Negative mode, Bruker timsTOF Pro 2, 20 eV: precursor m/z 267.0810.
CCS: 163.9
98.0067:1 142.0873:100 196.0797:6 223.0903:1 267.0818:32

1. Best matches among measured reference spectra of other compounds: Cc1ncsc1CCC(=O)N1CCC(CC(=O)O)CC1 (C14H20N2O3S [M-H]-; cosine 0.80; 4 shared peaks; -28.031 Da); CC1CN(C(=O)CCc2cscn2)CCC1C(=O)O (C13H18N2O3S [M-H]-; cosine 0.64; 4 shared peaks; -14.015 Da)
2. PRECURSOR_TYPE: [M-H]-
3. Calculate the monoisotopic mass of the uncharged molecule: 268.0882
4. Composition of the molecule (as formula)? C12H16N2O3S
5. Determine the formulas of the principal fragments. 142.0873 C7H12NO2-
6. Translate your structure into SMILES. O=C(O)CC1CCN(C(=O)Cc2cscn2)CC1
